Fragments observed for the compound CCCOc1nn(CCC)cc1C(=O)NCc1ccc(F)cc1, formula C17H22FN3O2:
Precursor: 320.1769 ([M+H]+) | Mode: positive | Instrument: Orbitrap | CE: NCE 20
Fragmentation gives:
# >30%
195.1127 [C10H15N2O2+],278.1300 [C14H17FN3O2+],320.1768 [C17H23FN3O2+]
# 5-30%
109.0448 [C7H6F+],153.0658 [C7H9N2O2+],235.1241
